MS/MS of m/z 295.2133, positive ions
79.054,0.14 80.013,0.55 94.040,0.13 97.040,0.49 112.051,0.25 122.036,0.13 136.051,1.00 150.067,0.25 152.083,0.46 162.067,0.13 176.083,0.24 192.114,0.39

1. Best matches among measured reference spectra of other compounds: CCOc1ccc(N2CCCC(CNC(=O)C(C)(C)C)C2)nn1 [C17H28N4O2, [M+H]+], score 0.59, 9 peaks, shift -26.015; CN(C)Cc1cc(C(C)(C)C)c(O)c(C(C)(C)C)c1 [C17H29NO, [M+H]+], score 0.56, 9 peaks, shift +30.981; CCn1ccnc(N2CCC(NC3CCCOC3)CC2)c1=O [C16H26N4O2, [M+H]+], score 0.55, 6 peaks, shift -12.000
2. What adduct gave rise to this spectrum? [M+H]+
3. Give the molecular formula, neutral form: C15H26N4O2
4. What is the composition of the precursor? C15H27N4O2+
5. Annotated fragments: 192.114 C10H14N3O+; 176.083 C9H10N3O+; 152.083 C7H10N3O+; 150.067 C7H8N3O+; 136.051 C6H6N3O+; 97.040 C4H5N2O+; 80.013 C4H2NO+; 79.054 C6H7+
6. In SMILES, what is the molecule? C(C)Oc1ccc(N2CC(C)N(CCOC)C(C)C2)nn1
7. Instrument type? Bruker timsTOF Pro 2
8. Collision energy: 60 eV
9. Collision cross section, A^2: 170.6
